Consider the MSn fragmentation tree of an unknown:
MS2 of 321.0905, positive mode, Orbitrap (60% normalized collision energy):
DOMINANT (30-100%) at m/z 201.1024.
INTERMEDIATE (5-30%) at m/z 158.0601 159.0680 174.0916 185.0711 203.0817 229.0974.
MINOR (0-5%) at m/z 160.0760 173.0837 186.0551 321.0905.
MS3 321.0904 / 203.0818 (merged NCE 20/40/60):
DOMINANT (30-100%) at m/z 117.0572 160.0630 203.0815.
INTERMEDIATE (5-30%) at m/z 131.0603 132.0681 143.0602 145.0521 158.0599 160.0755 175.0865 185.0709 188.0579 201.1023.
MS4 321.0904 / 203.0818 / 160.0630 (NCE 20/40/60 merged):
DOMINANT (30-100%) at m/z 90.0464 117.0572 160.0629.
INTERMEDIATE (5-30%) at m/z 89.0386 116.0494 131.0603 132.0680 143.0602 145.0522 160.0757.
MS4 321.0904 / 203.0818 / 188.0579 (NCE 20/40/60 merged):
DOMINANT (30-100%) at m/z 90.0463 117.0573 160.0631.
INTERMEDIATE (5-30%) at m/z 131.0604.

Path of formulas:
C15H17N2O4S+, minus C4H6O2S gives C11H11N2O2+, minus C2H3O gives C9H8N2O+
C15H17N2O4S+, minus C4H6O2S gives C11H11N2O2+, minus CH3 gives C10H8N2O2+
Q: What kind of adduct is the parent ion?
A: [M+H]+
Q: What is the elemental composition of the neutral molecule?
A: C15H16N2O4S
Q: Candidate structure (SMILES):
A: O(C)c1ccc2nccc(C(=O)NC3CCS(=O)(=O)C3)c2c1
